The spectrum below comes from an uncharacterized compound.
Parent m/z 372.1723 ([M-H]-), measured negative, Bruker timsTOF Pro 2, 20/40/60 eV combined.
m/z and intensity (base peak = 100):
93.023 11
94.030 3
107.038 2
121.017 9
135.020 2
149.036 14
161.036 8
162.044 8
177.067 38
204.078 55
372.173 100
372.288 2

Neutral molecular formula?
C23H23N3O2
Best-matching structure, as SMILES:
O=C(c1ccc(O)nc1)N1CCN(C(c2ccccc2)c2ccccc2)CC1
